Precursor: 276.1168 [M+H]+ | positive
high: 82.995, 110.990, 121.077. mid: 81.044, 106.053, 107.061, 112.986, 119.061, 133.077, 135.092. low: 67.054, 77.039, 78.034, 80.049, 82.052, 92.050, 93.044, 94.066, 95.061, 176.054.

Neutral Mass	275.1092
Candidate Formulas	C14H17N3OS (+1.1 ppm), C10H20ClF2NO3 (-1.7 ppm), C13H22ClNOS (-5.6 ppm), C6H16ClF2N7O (+8.1 ppm); 25 CHNOPSFCl formulas within 10 ppm
Formula	C14H17N3OS
Smiles	CN(CC1CCn2ccnc2C1)C(=O)c1ccsc1
Instrument	Bruker timsTOF Pro 2
Collision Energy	60 eV
Ccs	161.4
